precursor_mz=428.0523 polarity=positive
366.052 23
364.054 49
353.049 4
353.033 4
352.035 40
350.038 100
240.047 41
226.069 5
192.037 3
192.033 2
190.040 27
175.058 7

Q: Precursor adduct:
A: [M+Na]+
Q: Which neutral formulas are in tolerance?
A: C20H12ClN5O3 (+0.5 ppm), C20H20ClNO2S2 (+1.7 ppm), C14H14ClF2N5O5 (-5.1 ppm), C10H15ClF3N7O3S (+8.2 ppm); 212 CHNOPSFCl formulas within 10 ppm
Q: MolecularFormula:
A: C20H20ClNO2S2
Q: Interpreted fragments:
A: 364.054 C19H16ClNNaOS+, 350.038 C18H14ClNNaOS+, 240.047 C12H11NNaOS+, 190.040 C9H10ClNNa+
Q: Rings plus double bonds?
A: 11
Q: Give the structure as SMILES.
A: CCN(Cc1cccc(Cl)c1)C(=O)c1sc2ccccc2c1CS(C)=O
Q: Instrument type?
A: Bruker timsTOF Pro 2
Q: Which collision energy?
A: 40 eV
Q: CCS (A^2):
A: 195.0
